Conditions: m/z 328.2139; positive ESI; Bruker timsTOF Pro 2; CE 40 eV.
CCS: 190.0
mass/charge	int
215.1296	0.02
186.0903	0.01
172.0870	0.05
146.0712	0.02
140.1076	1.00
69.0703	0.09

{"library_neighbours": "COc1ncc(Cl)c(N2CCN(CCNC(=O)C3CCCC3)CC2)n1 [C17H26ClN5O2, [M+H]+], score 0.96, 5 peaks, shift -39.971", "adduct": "[M+H]+", "neutral_mass": "327.2059", "formula": "C18H25N5O", "precursor_ion": "C18H26N5O+", "rdbe": "9", "groups": "amide, tertiary amine, nitrile, pyridine, piperazine", "smiles": "N#Cc1cccc(N2CCN(CCNC(=O)C3CCCC3)CC2)n1"}
